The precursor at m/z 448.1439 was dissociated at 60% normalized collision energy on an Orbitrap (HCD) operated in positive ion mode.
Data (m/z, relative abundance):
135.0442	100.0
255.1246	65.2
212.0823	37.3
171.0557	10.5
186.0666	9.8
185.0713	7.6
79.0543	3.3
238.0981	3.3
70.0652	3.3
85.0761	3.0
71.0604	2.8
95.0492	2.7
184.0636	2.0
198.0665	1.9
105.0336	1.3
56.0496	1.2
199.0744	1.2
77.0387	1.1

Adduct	[M+H]+
Formula	C23H21N5O3S
Groups	benzene ring; piperazine; furan; pyrimidine
Name	Amuvatinib
Smiles	S=C(NCc1ccc2c(c1)OCO2)N1CCN(c2ncnc3c2oc2ccccc23)CC1
